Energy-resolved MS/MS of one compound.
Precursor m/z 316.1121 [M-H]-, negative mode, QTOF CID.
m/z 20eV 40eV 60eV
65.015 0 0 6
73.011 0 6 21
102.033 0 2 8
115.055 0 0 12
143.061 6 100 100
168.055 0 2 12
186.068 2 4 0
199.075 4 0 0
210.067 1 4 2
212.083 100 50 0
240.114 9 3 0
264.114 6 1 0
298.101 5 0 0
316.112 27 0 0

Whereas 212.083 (C12H10N3O-) is the most intense fragment under gentle conditions, 143.061 (C9H7N2-) prevails under harsh ones.
- Main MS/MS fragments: 212.083 C12H10N3O-, 168.055 C10H6N3-, 143.061 C9H7N2-, 73.011 C3H5S-
- State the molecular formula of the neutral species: C16H19N3O2S
- SMILES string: CC1CN(C(=O)c2cc(-c3ccccc3)[nH]n2)CCS(=O)C1
- Compound: 6-methyl-4-(5-phenyl-1H-pyrazole-3-carbonyl)-1lambda4,4-thiazepan-1-one
